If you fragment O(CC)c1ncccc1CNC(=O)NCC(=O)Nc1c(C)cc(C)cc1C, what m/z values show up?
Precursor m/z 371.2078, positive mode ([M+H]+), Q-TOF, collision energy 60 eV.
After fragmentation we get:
strong (>30%): 136.1127 [C9H14N+] 108.0448 [C6H6NO+] 121.0892 [C8H11N+] 119.0860 [C9H11+]
medium (5-30%): 80.0500 [C5H6N+] 92.0500 [C6H6N+] 91.0546 136.0762 [C8H10NO+]
weak (<5%): 135.1048 [C9H13N+] 78.0344 [C5H4N+] 161.0839 [C8H9N4+] 133.0890 [C9H11N+]
